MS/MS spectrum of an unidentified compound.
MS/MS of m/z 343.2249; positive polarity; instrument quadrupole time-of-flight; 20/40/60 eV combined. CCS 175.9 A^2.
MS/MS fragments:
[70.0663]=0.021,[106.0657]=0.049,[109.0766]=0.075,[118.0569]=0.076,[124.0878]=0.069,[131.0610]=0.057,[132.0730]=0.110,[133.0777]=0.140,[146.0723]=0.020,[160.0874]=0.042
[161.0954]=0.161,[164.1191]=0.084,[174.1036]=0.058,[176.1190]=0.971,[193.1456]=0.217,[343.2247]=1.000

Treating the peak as [M+H]+ leaves a neutral of 343.2249 - 1.0073 = 342.2176 Da.
Entry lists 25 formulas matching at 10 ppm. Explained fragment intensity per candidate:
C15H27FN6O2 -1.0 ppm, 83%
C18H26N6O +2.4 ppm, 91%
C15H30N6OS -7.5 ppm, 92%
Candidate C18H26N6O preferred (+2.4 ppm, RDBE 9); candidates such as C15H30N6OS achieve the same coverage only with more heteroatom kinds.
Key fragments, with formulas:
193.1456 C10H17N4+, loss of C8H10N2O
176.1190 C10H14N3+, loss of C8H13N3O
174.1036 C10H12N3+, loss of C8H15N3O
164.1191 C9H14N3+, loss of C9H13N3O
133.0777 C8H9N2+, loss of C10H18N4O
124.0878 C6H10N3+, loss of C12H17N3O
109.0766 C6H9N2+, loss of C12H18N4O
Cleavage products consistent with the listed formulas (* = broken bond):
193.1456 *N1CCCC1c1ccc(N(C)C)nn1
176.1190 *CCCC(*)c1ccc(N(C)C)nn1
174.1036 *CCCC(*)c1ccc(N(C)C)nn1
164.1191 *CCC(*)c1ccc(N(C)C)nn1
Formula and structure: C18H26N6O; Cc1c(CCC(=O)N2CCCC2c2ccc(N(C)C)nn2)cnn1C
